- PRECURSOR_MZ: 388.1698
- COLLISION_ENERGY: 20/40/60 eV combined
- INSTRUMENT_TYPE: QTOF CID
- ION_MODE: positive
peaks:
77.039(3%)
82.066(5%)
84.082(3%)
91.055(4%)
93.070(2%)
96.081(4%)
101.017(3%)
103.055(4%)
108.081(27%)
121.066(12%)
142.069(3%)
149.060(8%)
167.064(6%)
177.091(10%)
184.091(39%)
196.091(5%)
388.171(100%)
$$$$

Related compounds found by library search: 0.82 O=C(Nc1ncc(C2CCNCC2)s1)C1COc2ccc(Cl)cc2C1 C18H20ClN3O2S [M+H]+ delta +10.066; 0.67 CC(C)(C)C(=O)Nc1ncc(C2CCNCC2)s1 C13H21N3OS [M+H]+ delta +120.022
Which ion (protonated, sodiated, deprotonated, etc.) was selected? [M+H]+
Candidate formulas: C15H28F3N3OS2 (-0.2 ppm), C20H25N3O3S (+2.2 ppm), C19H27ClFNO4 (+3.3 ppm), C17H26ClF4NO2 (+9.6 ppm); 93 CHNOPSFCl formulas within 10 ppm
Molecular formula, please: C20H25N3O3S
Substructure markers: 91.055 = benzyl/tropylium, 84.082 = tetrahydropyridinium (piperidine type), 77.039 = phenyl
Tentative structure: CCOc1ccc2c(c1)CC(C(=O)Nc1ncc(C3CCNCC3)s1)CO2
